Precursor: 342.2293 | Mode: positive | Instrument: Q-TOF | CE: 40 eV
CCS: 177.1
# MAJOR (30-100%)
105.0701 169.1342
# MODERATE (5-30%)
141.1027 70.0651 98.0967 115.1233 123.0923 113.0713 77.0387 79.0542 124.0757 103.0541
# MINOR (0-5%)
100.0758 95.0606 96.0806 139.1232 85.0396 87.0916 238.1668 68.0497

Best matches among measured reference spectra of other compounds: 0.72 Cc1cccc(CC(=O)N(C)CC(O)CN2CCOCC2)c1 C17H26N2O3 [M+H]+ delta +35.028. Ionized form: [M+H]+. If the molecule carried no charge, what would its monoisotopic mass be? 341.2216. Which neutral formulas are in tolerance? C19H27N5O (+1.4 ppm), C18H31NO5 (+5.3 ppm), C16H31N5OS (-8.5 ppm), C11H28FN7O4 (+9.8 ppm); 19 CHNOPSFCl formulas within 10 ppm. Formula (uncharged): C19H27N5O. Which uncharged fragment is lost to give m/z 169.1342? C10H11N3. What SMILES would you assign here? CCN(C(=O)CCn1ccnn1)C1CCN(C(C)c2ccccc2)C1.
